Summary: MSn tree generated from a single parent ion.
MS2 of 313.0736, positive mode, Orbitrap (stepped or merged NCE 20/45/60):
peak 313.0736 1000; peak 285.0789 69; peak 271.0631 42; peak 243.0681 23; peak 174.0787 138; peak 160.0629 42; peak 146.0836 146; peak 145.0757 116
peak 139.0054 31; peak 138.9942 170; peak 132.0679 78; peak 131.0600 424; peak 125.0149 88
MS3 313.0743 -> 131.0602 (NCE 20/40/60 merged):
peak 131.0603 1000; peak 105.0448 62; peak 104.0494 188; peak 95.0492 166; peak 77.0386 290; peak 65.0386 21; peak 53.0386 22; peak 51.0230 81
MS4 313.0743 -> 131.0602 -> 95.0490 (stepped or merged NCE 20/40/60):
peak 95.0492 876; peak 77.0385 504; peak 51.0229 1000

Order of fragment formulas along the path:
C17H14ClN2O2+ -(C9H7ClO2)-> C8H7N2+
1. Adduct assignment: [M+H]+
2. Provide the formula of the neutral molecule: C17H13ClN2O2
3. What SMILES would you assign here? c1cc(Cl)ccc1C(=O)Cn1c(=O)c(C)nc2ccccc21
